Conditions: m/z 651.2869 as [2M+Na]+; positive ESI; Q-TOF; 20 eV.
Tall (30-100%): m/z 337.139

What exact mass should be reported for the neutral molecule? 314.1491. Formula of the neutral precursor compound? C15H18N6O2. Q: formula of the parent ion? C30H36N12NaO4+. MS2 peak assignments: 337.139 C15H18N6NaO2+.
